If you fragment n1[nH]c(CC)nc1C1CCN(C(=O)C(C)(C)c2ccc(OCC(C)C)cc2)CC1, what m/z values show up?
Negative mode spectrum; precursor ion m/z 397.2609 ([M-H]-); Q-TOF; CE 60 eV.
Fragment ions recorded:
397.259 51
337.130 2
330.046 2
177.116 44
133.065 60
122.075 100
CCS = 225.4
